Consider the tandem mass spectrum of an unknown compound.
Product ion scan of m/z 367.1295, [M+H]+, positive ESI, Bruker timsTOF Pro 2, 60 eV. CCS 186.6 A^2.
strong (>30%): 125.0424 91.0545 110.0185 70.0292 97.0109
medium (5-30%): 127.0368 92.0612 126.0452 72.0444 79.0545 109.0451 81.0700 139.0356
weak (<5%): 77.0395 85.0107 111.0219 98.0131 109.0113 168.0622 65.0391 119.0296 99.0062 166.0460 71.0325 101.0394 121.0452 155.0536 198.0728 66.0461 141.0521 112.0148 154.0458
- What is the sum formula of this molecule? C18H20F2N2O2S
- Structural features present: urea; benzene ring; morpholine; thiophene; aryl fluoride
- Propose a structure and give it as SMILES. CCc1ccc(CNC(=O)N2CCOC(c3ccc(F)cc3F)C2)s1
- Name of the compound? 2-(2,4-difluorophenyl)-N-[(5-ethylthiophen-2-yl)methyl]morpholine-4-carboxamide
